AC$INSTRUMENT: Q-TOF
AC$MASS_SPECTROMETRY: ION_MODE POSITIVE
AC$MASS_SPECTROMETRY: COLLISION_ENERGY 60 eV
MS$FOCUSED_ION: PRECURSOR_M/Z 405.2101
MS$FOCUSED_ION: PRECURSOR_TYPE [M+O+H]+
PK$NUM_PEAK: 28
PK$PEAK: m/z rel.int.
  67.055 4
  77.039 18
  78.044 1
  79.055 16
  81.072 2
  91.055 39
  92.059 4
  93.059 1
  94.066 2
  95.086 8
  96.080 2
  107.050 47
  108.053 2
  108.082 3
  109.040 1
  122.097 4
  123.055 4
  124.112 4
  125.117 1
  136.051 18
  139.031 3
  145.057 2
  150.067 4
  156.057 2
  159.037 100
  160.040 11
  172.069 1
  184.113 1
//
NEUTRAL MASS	388.2075
PRECURSOR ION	C21H27F2N4O2+
FRAGMENTS	159.037 C6H5F2N2O+, 107.050 C7H7O+, 91.055 C7H7+
DIAGNOSTIC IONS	91.055 = benzyl/tropylium, 77.039 = phenyl
FORMULA	C21H26F2N4O
RDBE	10
GROUPS	amide, tertiary amine, benzene ring, pyrrolidine, pyrazole
SMILES	Cn1cc(C(=O)NCC2CN(Cc3ccccc3)CC23CCC3)c(C(F)F)n1
